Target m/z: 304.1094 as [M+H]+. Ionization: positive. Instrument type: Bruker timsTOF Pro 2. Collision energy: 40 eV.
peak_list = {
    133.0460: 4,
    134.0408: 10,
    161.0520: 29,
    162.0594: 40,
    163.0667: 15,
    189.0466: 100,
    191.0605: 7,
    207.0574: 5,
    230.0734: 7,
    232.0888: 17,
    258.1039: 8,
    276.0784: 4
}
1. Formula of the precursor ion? C15H15FN3O3+
2. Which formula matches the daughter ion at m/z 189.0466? C10H6FN2O+
3. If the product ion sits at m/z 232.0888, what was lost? C3H4O2
4. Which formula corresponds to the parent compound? C15H14FN3O3
5. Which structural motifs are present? carboxylic acid, amide, benzene ring, pyrazole, aryl fluoride
6. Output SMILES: O=C(NC1(C(=O)O)CCC1)c1ccc(-n2cccn2)c(F)c1
7. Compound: 1-[3-fluoro-4-(1H-pyrazol-1-yl)benzamido]cyclobutane-1-carboxylic acid
